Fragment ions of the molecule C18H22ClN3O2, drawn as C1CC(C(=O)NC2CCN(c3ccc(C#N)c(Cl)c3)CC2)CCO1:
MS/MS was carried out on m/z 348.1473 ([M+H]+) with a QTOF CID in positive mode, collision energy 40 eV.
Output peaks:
(219.0688, 100) (85.0653, 84) (236.0948, 38) (67.0546, 30) (165.0220, 21) (191.0373, 10) (163.0063, 8) (217.0521, 4) (113.0602, 3) (65.0387, 3) (177.0228, 2)
Collision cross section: 189.0
